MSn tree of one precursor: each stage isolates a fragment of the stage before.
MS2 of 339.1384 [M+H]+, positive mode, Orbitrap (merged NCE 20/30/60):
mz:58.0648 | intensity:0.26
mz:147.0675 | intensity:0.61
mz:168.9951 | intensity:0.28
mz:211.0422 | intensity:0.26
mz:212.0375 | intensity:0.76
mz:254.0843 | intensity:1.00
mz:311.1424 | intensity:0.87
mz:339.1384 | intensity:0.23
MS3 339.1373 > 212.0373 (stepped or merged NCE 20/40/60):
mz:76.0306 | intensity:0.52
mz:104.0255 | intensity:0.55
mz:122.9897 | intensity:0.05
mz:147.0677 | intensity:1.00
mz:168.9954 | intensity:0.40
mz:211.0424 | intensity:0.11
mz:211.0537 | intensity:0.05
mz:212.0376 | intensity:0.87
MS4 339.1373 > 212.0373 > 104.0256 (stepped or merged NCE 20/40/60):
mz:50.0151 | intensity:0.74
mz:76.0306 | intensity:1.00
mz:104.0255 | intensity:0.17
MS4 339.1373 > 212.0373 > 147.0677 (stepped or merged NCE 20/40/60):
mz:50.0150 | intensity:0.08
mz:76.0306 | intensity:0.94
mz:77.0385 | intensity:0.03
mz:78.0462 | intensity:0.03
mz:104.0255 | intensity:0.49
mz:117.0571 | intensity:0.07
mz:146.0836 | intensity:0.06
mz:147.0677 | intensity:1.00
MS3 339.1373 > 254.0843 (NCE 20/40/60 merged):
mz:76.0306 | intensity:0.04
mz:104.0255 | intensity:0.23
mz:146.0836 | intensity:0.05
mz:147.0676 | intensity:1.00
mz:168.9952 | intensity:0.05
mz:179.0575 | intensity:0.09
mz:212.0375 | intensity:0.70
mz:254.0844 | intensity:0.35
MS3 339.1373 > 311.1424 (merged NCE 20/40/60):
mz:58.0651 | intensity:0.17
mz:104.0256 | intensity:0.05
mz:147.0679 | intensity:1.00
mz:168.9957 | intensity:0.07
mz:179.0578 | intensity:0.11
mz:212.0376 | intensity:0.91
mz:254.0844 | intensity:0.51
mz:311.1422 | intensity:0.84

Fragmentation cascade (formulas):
C16H23N2O4S+ -(C7H13NO)-> C9H10NO3S+ -(C2H6NO2S)-> C7H4O+
C16H23N2O4S+ -(C7H13NO)-> C9H10NO3S+ -(HO2S)-> C9H9NO+
C16H23N2O4S+ -(C4H7NO)-> C12H16NO3S+
C16H23N2O4S+ -(CO)-> C15H23N2O3S+
1. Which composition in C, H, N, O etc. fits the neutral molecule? C16H22N2O4S
2. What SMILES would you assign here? CC(C)S(=O)(=O)c1cccc(C(=O)N2CCNC(=O)C2(C)C)c1
